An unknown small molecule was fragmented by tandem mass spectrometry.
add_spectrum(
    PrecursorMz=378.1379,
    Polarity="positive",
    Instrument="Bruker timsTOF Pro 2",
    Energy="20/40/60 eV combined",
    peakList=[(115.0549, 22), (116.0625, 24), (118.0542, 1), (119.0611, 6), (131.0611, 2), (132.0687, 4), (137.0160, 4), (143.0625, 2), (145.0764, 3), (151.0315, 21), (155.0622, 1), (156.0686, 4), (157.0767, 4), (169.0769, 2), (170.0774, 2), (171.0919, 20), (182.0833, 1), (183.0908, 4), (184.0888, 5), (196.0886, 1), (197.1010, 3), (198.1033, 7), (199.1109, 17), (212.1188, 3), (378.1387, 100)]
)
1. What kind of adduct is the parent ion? [M+H]+
2. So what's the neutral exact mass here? 377.1295
3. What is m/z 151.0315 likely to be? C9H8Cl+
4. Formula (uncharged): C22H20ClN3O
5. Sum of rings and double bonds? 14
6. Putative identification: 1-[1-(3-chlorophenyl)cyclopropanecarbonyl]-4-{1H-pyrrolo[2,3-b]pyridin-4-yl}-1,2,3,6-tetrahydropyridine
7. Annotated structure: O=C(N1CC=C(c2ccnc3[nH]ccc23)CC1)C1(c2cccc(Cl)c2)CC1
